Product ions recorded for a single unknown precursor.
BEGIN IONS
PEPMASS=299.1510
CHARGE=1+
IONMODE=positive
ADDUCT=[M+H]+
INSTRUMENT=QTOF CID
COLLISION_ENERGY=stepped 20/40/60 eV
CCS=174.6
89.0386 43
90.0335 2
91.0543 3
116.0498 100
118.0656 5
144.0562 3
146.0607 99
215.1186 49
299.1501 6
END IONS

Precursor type [M+H]+; M(neutral) = 299.1510 - 1.0073 = 298.1437 Da.
formula_candidates=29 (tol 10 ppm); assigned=C16H18N4O2; error=+2.5 ppm; rdbe=10
Fragment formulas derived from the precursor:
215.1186 C13H15N2O+, loss of C3H4N2O
146.0607 C9H8NO+, loss of C7H11N3O
118.0656 C8H8N+, loss of C8H11N3O2
116.0498 C8H6N+, loss of C8H13N3O2
89.0386 C7H5+, loss of C9H14N4O2
Conclusion: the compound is COc1cc(C#N)ccc1CNC1(c2noc(C)n2)CCC1, formula C16H18N4O2.
Exact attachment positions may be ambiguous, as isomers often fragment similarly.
